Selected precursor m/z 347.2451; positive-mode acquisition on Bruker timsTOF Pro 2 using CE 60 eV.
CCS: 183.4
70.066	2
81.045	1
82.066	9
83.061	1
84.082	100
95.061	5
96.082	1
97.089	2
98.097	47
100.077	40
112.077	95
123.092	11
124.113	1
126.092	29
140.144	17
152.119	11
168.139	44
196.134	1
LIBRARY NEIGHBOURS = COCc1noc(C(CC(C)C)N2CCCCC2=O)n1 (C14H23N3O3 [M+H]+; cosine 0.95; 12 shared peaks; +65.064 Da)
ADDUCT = [M+H]+
NEUTRAL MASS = 346.2369
FORMULA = C19H30N4O2
FRAGMENTS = 168.139 C10H18NO+; 140.144 C9H18N+; 126.092 C7H12NO+; 123.092 C7H11N2+; 112.077 C6H10NO+; 100.077 C5H10NO+; 98.097 C6H12N+; 84.082 C5H10N+
SMILES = CC(C)CC(C(=O)N1CCCC(c2ncc[nH]2)C1)N1CCCCC1=O
NAME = 1-{1-[3-(1H-imidazol-2-yl)piperidin-1-yl]-4-methyl-1-oxopentan-2-yl}piperidin-2-one
